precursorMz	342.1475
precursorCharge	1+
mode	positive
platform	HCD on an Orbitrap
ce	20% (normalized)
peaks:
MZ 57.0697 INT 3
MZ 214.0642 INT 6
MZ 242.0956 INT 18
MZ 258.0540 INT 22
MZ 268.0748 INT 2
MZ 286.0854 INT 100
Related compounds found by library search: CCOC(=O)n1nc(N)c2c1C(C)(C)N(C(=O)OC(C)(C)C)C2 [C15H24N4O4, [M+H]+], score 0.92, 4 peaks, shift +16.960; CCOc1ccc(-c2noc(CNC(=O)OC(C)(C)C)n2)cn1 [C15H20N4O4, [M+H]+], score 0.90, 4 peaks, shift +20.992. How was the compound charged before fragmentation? [M+H]+. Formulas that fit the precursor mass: C10H24ClN7O2S (+0.4 ppm), C15H23N3O4S (-2.1 ppm), C15H21ClFN5O (-4.8 ppm); 27 CHNOPSFCl formulas within 5 ppm. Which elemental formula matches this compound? C15H23N3O4S. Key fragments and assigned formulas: 286.0854 C11H16N3O4S+; 258.0540 C9H12N3O4S+; 242.0956 C10H16N3O2S+; 214.0642 C8H12N3O2S+; 57.0697 C4H9+. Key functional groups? ester, carbamate, piperazine, thiazole. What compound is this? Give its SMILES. CCOC(=O)c1csc(N2CCN(C(=O)OC(C)(C)C)CC2)n1.
